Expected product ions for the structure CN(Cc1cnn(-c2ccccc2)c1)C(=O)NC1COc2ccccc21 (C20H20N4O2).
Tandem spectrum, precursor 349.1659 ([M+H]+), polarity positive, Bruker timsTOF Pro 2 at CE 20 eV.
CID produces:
87.0555 8
119.0493 14
145.0766 48
157.0765 34
188.1187 5
231.1240 8
349.1665 100
